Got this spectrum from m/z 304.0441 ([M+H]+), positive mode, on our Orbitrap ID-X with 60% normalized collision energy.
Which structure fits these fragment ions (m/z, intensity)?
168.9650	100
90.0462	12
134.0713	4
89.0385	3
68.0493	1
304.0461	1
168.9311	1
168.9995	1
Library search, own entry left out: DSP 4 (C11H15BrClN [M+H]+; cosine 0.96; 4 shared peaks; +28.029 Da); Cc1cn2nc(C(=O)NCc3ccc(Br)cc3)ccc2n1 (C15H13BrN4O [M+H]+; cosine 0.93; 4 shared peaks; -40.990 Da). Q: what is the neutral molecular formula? C14H14BrN3. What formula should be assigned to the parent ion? C14H15BrN3+. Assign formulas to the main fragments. 168.9650 C7H6Br+; 134.0713 C7H8N3+; 90.0462 C7H6+. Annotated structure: Brc1cccc(CNc2ccnc(C3CC3)n2)c1. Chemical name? N-[(3-bromophenyl)methyl]-2-cyclopropylpyrimidin-4-amine.
